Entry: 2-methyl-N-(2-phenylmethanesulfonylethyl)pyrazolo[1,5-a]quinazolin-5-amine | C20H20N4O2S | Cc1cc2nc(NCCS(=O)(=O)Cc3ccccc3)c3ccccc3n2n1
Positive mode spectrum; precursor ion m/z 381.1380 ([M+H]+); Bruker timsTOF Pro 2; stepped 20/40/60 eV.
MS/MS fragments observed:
# up to 5%
155.0612,197.0834 [C11H9N4+],211.0984 [C12H11N4+]
# 5 to 30%
184.0876 [C11H10N3+],198.0906,208.0876 [C13H10N3+]
# over 30%
225.1144 [C13H13N4+],381.1392 [C20H21N4O2S+]
CCS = 193.4
